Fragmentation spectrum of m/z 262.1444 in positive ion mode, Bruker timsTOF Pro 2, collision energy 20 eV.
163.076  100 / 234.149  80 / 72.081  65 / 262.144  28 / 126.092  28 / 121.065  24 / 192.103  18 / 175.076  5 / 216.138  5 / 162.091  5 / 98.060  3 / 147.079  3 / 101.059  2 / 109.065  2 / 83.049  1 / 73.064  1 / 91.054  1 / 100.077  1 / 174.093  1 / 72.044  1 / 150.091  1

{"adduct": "[M+H-NH3]+", "formula": "C15H22N2O3", "precursor_ion": "C15H20NO3+", "smiles": "Cc1cccc(OCCC(=O)NCC(C)(C)C(N)=O)c1"}
